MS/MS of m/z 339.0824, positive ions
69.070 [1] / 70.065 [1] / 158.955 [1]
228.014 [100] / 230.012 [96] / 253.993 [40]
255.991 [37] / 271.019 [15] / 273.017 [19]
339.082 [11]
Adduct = [M+H]+
Formula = C14H19BrN4O
Fragments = 271.019 C9H12BrN4O+; 253.993 C9H9BrN3O+; 228.014 C8H11BrN3+
Groups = urea; pyrrolidine; pyrimidine; aryl bromide
Smiles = CC(NC(=O)N1CCCC1c1ncc(Br)cn1)C1CC1
Instrument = Bruker timsTOF Pro 2
Collision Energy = 20 eV
Ccs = 172.0
